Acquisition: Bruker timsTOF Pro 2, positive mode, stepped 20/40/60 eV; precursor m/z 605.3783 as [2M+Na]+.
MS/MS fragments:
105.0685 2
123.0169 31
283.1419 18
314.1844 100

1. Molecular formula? C16H25N3O2
2. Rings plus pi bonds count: 6
3. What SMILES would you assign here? CCC(NCC(=O)NC(=O)NC)C(C)(C)c1ccccc1
